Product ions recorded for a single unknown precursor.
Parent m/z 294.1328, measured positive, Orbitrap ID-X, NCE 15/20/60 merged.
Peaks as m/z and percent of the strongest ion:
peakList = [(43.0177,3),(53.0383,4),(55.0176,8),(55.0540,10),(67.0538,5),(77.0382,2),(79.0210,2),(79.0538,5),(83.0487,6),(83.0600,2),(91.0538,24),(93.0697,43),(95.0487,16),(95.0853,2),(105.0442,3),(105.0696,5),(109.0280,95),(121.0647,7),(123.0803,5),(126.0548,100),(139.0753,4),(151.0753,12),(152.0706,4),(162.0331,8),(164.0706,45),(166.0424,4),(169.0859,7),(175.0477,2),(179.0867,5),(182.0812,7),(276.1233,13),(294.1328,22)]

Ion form [M+H]+; neutral M computed as 294.1328 - 1.0073 = 293.1255.
For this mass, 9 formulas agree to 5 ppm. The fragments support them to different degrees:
C13H21F2NO2S -2.0 ppm, 86%
C8H16FN7O4 +2.5 ppm, 92%
C15H19NO5 -2.7 ppm, 95%
Equal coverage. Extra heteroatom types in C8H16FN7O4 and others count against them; C15H19NO5 stands (-2.7 ppm, RDBE 7).
Fragment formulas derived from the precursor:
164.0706 C9H10NO2+, loss of C6H10O3
126.0548 C6H8NO2+, loss of C9H12O3
109.0280 C6H5O2+, loss of C9H15NO3
93.0697 C7H9+, loss of C8H11NO5
91.0538 C7H7+, loss of C8H13NO5
The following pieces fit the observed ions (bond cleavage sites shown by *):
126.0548 *NC(=O)c1cc(C)co1
109.0280 *C(=O)c1cc(C)co1
Best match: Cc1coc(C(=O)NC2CCOC3(C2)CC(C(=O)O)C3)c1 [C15H19NO5]
